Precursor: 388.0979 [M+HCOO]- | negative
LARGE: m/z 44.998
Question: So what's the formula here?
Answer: C17H17N3O3S
Question: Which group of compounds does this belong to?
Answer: Organoheterocyclic compounds > Pyridines and derivatives > Pyridinesulfonamides
Question: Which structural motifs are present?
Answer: nitrile; sulfonamide; benzene ring; pyridine; pyrrolidine
Question: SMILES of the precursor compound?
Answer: N#Cc1cccc(Cn2cc(S(=O)(=O)N3CCCC3)ccc2=O)c1
Question: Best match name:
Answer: 3-{[2-OXO-5-(PYRROLIDINE-1-SULFONYL)-1,2-DIHYDROPYRIDIN-1-YL]METHYL}BENZONITRILE
Question: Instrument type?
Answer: Orbitrap ID-X, MSn scans merged into one pseudo-MS2
Question: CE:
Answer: merged NCE 15/20/40/60
